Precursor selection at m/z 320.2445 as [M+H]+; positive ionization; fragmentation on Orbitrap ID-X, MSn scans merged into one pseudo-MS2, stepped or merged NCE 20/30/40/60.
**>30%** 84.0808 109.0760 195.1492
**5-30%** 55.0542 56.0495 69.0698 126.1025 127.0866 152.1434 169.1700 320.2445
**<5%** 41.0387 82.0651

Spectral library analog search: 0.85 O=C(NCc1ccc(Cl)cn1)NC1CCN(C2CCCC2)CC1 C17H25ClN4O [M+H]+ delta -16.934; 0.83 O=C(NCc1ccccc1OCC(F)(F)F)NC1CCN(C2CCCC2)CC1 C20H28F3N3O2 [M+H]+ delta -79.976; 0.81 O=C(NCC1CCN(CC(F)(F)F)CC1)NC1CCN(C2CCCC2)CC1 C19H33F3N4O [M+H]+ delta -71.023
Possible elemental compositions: C17H29N5O (0.0 ppm), C17H37NS2 (+1.5 ppm), C14H30FN5O2 (-3.5 ppm), C16H33NO5 (+4.2 ppm)
What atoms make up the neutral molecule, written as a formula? C17H29N5O
Fragment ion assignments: 195.1492 C11H19N2O+; 127.0866 C6H11N2O+; 109.0760 C6H9N2+; 84.0808 C5H10N+; 69.0698 C5H9+
Which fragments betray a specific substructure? 84.0808 = tetrahydropyridinium (piperidine type)
Anyone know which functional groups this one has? tertiary amine, urea, piperidine, pyrazole
Structure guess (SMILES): CCc1cc(CNC(=O)NC2CCN(C3CCCC3)CC2)[nH]n1
